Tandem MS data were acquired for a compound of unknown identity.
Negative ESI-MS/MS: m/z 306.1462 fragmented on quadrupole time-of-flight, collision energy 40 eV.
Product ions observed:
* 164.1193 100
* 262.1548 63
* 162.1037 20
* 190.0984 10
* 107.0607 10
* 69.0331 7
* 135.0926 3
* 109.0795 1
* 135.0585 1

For [M-H]- the neutral molecule weighs 306.1462 + 1.0073 = 307.1535.
Q: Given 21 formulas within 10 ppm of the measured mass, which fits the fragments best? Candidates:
C15H21N3O4 +0.9 ppm, 99%
C9H22N7O3P +4.2 ppm, 100%
C13H26NO5P -4.5 ppm, 100%
C14H26ClNO4 -5.1 ppm, 98%
C11H17N9O2 +9.6 ppm, 99%
Peak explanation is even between C15H21N3O4 and C9H22N7O3P. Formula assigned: C15H21N3O4 (+0.9 ppm, RDBE 7).
Given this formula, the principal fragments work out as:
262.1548 C14H20N3O2-, loss of carbon dioxide (CO2)
190.0984 C10H12N3O-, loss of C5H8O3
164.1193 C9H14N3-, loss of C6H6O4
162.1037 C9H12N3-, loss of C6H8O4
135.0926 C8H11N2-, loss of C7H9NO4
107.0607 C6H7N2-, loss of C9H13NO4
69.0331 C4H5O-, loss of C11H15N3O3
The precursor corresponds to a C15H21N3O4 species with structure Cc1nc(C2CCN(C(=O)OCC3CC3)CC2)[nH]c1C(=O)O.
Exact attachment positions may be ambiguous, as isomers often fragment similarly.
